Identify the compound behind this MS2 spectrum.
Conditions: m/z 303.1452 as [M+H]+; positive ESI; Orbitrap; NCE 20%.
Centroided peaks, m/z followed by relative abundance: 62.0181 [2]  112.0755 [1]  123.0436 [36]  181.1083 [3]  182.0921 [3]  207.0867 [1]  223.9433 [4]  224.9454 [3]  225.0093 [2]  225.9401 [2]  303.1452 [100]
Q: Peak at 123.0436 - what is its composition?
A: C7H7O2+
Q: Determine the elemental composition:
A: C15H18N4O3
Q: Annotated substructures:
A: amide, lactam, furan, pyrazole
Q: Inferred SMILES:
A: Cc1cc(C(=O)Nc2nn(C)c3c2CC(C)C(=O)N3)c(C)o1
